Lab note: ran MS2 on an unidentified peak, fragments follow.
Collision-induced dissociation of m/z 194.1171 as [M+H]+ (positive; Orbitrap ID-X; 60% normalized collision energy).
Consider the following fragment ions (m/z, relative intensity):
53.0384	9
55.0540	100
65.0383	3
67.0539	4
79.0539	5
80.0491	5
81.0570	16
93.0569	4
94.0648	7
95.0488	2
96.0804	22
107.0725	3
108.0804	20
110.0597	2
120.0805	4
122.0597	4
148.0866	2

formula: C11H15NO2
name: 1-(cyclopropylmethyl)-2,5-dimethyl-1H-pyrrole-3-carboxylic acid
smiles: Cc1cc(C(=O)O)c(C)n1CC1CC1
